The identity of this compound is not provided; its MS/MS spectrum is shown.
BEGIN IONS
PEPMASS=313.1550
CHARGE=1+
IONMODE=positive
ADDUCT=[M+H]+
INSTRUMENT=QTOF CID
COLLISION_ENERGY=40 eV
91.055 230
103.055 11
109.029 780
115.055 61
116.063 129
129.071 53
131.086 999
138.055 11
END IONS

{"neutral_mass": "312.1474", "precursor_ion": "C18H21N2O3+", "fragments": "131.086 C10H11+; 116.063 C9H8+; 115.055 C9H7+; 109.029 C6H5O2+; 91.055 C7H7+", "diagnostic_ions": "91.055 = benzyl/tropylium", "formula": "C18H20N2O3", "rdbe": "10", "groups": "amide, benzene ring, furan", "name": "N-[(4-cyclopropylphenyl)methyl]-2-[(2-methylfuran-3-yl)formamido]acetamide", "smiles": "Cc1occc1C(=O)NCC(=O)NCc1ccc(C2CC2)cc1"}
